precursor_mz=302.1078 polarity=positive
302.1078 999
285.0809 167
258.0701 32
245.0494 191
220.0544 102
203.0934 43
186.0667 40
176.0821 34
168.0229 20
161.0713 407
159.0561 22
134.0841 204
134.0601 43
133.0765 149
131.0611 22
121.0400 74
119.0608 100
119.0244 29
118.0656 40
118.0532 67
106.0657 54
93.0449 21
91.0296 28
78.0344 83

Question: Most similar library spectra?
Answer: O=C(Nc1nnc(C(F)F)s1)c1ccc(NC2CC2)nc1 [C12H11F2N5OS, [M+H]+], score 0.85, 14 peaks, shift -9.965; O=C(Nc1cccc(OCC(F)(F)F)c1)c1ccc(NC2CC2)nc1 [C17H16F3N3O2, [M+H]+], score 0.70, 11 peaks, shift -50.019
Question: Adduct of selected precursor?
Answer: [M+H]+
Question: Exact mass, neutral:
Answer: 301.0997
Question: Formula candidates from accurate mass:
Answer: C14H15N5OS (+2.6 ppm), C19H12FN3 (-3.3 ppm), C9H15F4N5S (+7.0 ppm); 37 CHNOPSFCl formulas within 10 ppm
Question: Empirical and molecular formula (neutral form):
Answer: C14H15N5OS
Question: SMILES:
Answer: O=C(Nc1nnc(C2CC2)s1)c1ccc(NC2CC2)nc1
Question: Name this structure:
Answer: N-(5-cyclopropyl-1,3,4-thiadiazol-2-yl)-6-(cyclopropylamino)pyridine-3-carboxamide
Question: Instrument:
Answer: Bruker timsTOF Pro 2
Question: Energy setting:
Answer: 20/40/60 eV combined
Question: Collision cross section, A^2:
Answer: 175.7
